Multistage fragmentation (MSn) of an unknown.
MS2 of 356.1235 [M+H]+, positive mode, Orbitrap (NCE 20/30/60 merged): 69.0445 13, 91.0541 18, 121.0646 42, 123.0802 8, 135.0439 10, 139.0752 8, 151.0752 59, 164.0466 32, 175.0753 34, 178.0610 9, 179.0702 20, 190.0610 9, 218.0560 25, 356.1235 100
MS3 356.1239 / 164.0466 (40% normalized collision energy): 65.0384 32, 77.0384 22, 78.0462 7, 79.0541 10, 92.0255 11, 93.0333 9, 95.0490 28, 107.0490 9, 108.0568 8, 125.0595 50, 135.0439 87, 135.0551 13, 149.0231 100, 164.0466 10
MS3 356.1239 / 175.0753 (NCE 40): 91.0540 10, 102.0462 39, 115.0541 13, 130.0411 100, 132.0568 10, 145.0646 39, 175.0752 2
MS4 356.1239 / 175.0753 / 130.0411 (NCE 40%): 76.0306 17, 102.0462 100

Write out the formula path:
C18H18N3O5+, minus C9H10N3O2 gives C9H8O3+
Q: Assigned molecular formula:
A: C18H17N3O5
Q: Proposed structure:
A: COc1ccc(OC)c(C(=O)Cn2cccc(-c3nc(C)no3)c2=O)c1
